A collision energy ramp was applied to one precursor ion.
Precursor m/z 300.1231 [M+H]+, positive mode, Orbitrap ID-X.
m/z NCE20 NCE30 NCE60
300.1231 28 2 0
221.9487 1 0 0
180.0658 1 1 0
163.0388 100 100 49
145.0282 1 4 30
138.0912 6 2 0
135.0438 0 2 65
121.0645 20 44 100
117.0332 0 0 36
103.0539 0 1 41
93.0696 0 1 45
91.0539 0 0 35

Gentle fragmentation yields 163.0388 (C9H7O3+) as the main ion, while stronger fragmentation makes 121.0645 (C8H9O+) the main ion.
Which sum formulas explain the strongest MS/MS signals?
163.0388 C9H7O3+; 145.0282 C9H5O2+; 135.0438 C8H7O2+; 121.0645 C8H9O+; 117.0332 C8H5O+; 103.0539 C8H7+; 93.0696 C7H9+; 91.0539 C7H7+
Molecular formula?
C17H17NO4
Assigned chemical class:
Cinnamic acids and derivatives
Top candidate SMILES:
O=C(C=Cc1ccc(O)c(O)c1)NCCc1ccc(O)cc1
Chemical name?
n-trans-caffeoyltyramine
